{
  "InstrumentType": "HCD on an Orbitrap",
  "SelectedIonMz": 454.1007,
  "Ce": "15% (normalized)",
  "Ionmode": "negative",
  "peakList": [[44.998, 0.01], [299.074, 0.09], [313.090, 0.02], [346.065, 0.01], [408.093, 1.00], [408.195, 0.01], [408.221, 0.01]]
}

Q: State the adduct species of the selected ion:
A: [M+HCOO]-
Q: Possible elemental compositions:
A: C17H17F2N5O3S (+1.2 ppm), C11H25ClN3O9P (+2.0 ppm), C12H17F6N5O2S (+4.4 ppm), C19H18ClF2N3O3 (+4.9 ppm); 96 CHNOPSFCl formulas within 5 ppm
Q: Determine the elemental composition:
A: C17H17F2N5O3S
Q: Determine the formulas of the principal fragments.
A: 408.093 C17H16F2N5O3S-
Q: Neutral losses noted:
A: CH2O2 (formic acid from the adduct) to 408.093
Q: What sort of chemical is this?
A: Anilides
Q: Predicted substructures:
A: amide; sulfonamide; guanidine; benzene ring; pyridine; aryl fluoride
Q: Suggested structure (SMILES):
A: CN1C(N)=NC(C)(c2cc(NC(=O)c3ccc(F)cn3)ccc2F)CS1(=O)=O
Q: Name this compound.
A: Verubecestat
